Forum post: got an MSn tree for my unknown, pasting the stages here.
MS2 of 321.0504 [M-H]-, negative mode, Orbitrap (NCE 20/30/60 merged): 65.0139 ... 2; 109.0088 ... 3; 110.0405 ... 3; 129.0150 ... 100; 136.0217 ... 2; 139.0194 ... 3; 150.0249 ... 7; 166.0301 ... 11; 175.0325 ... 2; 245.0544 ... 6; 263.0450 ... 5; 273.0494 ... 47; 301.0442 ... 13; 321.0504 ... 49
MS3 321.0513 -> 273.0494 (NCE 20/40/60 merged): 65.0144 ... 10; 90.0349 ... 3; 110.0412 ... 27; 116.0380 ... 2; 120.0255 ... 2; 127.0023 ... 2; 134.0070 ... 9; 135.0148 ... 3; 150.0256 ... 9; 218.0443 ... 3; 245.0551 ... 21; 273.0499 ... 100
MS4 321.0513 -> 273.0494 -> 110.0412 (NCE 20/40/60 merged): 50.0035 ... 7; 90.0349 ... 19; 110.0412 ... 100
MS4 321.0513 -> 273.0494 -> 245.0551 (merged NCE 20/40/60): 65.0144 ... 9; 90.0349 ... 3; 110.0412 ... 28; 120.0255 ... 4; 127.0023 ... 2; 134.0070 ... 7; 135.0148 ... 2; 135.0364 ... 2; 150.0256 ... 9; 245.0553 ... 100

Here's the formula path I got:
C15H11F2N2O2S- -(CHFO)-> C14H10FN2OS- -(CO)-> C13H10FN2S-
formula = C15H12F2N2O2S
smiles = C(Oc1ccc(F)cc1F)C(=O)Nc1sc(C)c(C)c1C#N
